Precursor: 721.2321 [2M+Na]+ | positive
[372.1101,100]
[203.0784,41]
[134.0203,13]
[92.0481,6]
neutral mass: 349.1209
formula: C15H19N5O3S
fragments: 372.1101 C15H19N5NaO3S+, 92.0481 C4H7NNa+
smiles: C(=O)(c1nn[nH]c1NS(=O)(=O)c1ccc(C)cc1C)N1CCCC1
instrument: Bruker timsTOF Pro 2
collision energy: 60 eV
ccs: 267.1
